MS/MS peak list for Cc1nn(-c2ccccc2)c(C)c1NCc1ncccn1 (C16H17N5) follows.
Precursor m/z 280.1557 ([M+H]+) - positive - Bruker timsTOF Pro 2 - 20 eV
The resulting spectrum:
x=118.0650; intensity=6 | x=134.0712; intensity=4 | x=170.0843; intensity=3 | x=171.0917; intensity=11 | x=186.1030; intensity=19 | x=187.1080; intensity=76 | x=200.1187; intensity=8 | x=263.1293; intensity=12 | x=280.1559; intensity=100
Ion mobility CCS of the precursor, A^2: 166.5
